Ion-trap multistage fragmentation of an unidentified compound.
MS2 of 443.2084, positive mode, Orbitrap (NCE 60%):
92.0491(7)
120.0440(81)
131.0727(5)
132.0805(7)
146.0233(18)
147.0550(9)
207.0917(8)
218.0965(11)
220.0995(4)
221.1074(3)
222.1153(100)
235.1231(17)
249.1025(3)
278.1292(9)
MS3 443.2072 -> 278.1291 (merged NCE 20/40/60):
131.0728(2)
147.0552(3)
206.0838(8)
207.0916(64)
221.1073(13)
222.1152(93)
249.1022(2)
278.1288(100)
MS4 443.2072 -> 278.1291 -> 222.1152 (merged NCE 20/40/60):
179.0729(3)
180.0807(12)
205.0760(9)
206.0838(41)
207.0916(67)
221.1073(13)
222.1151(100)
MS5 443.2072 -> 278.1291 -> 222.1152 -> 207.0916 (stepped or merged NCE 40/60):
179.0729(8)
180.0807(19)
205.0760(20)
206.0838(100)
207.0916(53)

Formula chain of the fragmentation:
C26H27N4O3+ -(C9H11NO2)-> C17H16N3O+ -(C2H2NO)-> C15H14N2+ -(CH3)-> C14H11N2+
- Adduct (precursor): [M+H]+
- Composition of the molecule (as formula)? C26H26N4O3
- Structure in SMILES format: CCOC(=O)c1ccccc1NC(=O)NCC(c1cccnc1)c1cn(C)c2ccccc12
- So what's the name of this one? ETHYL 2-({[2-(1-METHYL-1H-INDOL-3-YL)-2-(PYRIDIN-3-YL)ETHYL]CARBAMOYL}AMINO)BENZOATE
